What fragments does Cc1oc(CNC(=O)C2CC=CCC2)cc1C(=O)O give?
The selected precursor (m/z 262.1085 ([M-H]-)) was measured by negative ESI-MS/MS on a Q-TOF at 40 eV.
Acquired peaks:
strong (>30%): 110.0601 [C6H8NO-]
medium (5-30%): 81.0220 [C4H3NO-] 108.0452 [C6H6NO-] 82.0300 [C4H4NO-]
